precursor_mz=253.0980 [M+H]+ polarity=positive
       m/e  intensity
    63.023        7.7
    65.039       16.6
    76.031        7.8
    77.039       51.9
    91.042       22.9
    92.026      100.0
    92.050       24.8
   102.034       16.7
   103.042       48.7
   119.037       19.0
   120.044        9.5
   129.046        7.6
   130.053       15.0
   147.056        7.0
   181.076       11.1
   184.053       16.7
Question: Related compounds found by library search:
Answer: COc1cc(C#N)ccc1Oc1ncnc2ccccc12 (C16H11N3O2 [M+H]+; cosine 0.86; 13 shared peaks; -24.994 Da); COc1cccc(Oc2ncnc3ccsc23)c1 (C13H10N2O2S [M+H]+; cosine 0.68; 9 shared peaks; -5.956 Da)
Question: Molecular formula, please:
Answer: C15H12N2O2
Question: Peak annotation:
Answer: 130.053 C8H6N2+; 92.026 C6H4O+; 77.039 C6H5+; 76.031 C6H4+; 65.039 C5H5+
Question: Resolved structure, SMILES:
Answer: COc1ccccc1Oc1ncnc2ccccc12
Question: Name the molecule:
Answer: 4-(2-methoxyphenoxy)quinazoline
Question: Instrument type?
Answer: Bruker timsTOF Pro 2
Question: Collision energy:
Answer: 60 eV
Question: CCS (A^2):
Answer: 155.3
